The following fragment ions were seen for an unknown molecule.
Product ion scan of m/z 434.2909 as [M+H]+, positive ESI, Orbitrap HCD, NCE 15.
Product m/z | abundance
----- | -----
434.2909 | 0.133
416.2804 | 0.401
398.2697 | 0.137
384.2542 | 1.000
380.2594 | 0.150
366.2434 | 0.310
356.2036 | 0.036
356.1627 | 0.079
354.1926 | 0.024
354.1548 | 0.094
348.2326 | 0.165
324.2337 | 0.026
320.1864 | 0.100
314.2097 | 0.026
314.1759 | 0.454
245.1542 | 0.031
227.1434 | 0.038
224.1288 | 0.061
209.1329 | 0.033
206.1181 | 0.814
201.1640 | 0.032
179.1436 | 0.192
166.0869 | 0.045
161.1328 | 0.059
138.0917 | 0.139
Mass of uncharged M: 433.2828. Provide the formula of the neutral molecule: C25H39NO5. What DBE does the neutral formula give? 7. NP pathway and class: Alkaloids > Pseudoalkaloids. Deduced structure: COC1CC(=O)C23C(=O)NC(CC(C)C)C2C(C)C(C)=CC3C=C(C)CCC(O)C1O. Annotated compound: Flavichalasine F.
